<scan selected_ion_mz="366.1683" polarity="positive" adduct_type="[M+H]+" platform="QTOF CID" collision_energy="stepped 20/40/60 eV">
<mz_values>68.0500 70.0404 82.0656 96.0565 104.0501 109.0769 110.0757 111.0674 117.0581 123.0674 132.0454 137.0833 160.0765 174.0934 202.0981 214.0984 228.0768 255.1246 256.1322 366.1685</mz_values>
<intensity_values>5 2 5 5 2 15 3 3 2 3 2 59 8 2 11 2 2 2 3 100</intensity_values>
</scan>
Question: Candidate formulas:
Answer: C23H24FNS (-0.9 ppm), C18H19N7O2 (+2.7 ppm), C14H27N3O6S (-2.8 ppm), C9H22F3N7O5 (-6.6 ppm); 68 CHNOPSFCl formulas within 10 ppm
Question: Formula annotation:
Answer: C18H19N7O2
Question: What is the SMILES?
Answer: CN1Cc2nncn2CC1c1nc(-c2cccc(N3CCCC3=O)c2)no1
Question: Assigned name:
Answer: 1-[3-(5-{7-methyl-5H,6H,7H,8H-[1,2,4]triazolo[4,3-a]pyrazin-6-yl}-1,2,4-oxadiazol-3-yl)phenyl]pyrrolidin-2-one
